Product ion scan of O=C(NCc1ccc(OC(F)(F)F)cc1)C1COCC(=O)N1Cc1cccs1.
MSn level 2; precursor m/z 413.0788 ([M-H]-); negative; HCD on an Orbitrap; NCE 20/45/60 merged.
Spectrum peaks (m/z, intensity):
≤ 5 % | 196.0434
5–30 % | 84.9898 138.0371 170.0271 413.0765
> 30 % | 82.9953
